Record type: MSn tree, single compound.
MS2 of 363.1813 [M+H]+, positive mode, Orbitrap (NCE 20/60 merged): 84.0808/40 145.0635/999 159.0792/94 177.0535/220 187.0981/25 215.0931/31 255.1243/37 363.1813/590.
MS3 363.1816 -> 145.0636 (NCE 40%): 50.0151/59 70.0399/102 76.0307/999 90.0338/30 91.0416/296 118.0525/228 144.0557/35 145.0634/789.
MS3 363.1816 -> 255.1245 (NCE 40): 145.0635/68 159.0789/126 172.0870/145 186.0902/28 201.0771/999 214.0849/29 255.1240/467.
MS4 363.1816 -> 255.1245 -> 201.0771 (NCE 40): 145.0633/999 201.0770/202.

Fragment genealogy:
C21H23N4O2+ -(C13H16NO2)-> C8H7N3+
C21H23N4O2+ -(C7H8O)-> C14H15N4O+ -(C4H6)-> C10H9N4O+
- Molecular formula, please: C21H22N4O2
- Proposed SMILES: O=C(c1ccc(-n2cnnc2)cc1)N1CCC(C(O)c2ccccc2)CC1
